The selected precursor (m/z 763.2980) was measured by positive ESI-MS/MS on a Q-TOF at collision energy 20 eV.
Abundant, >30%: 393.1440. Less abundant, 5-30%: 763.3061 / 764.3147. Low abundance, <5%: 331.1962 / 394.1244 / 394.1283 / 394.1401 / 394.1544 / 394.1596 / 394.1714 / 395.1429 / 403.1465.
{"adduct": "[2M+Na]+", "formula": "C18H19FN6O2"}
